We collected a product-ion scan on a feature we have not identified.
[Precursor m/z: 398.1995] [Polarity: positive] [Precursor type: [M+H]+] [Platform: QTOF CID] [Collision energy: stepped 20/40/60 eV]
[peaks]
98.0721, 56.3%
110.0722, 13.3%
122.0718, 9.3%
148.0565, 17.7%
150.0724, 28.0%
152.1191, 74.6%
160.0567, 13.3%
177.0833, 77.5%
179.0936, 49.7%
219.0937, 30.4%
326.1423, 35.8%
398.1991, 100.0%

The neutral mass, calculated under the [M+H]+ assumption, is 398.1995 - 1.0073 = 397.1922 Da.
There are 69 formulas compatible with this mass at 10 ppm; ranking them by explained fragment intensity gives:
C21H24FN5O2 +2.1 ppm, 100%
C18H25F2N5O3 -0.8 ppm, 91%
C16H25ClFN9 +4.2 ppm, 91%
C12H26F2N9O2P +1.8 ppm, 79%
C19H29FN3O3P -2.1 ppm, 79%
Result: C21H24FN5O2 explains the most MS/MS signal at +2.1 ppm, RDBE 12.
Explaining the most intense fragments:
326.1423 C17H17FN5O+, loss of C4H8O
219.0937 C12H12FN2O+, loss of C9H13N3O
177.0833 C10H10FN2+, loss of C11H15N3O2
150.0724 C9H9FN+, loss of C12H16N4O2
98.0721 C4H8N3+, loss of C17H17FN2O2
Structural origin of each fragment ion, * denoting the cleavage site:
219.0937 *C(Cc1c[nH]c2cc(F)ccc12)NC(C)=O
177.0833 *NC(*)Cc1c[nH]c2cc(F)ccc12
150.0724 *Cc1c[nH]c2cc(F)ccc12
98.0721 *Nc1c(C)cnn1*
Top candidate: N-[1-(cyclopropylmethyl)-4-methyl-1H-pyrazol-5-yl]-2-acetamido-3-(6-fluoro-1H-indol-3-yl)propanamide, C21H24FN5O2, SMILES CC(=O)NC(Cc1c[nH]c2cc(F)ccc12)C(=O)Nc1c(C)cnn1CC1CC1
Positional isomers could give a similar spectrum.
